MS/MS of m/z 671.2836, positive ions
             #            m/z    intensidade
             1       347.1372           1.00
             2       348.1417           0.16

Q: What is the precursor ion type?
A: [2M+Na]+
Q: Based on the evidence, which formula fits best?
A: C19H20N2O3
Q: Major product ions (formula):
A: 347.1372 C19H20N2NaO3+
Q: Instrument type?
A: Bruker timsTOF Pro 2
Q: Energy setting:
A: 20 eV
Q: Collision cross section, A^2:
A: 247.9
